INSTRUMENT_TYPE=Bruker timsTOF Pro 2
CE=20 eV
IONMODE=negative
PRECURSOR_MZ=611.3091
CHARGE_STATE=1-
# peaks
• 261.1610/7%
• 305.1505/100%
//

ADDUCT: [2M-H]-
FORMULA: C16H22N2O4
SMILES: CC1(C)CCN(CC(=O)N2CCc3occc3C2C(=O)O)C1
NAME: 5-[2-(3,3-dimethylpyrrolidin-1-yl)acetyl]-4H,5H,6H,7H-furo[3,2-c]pyridine-4-carboxylic acid
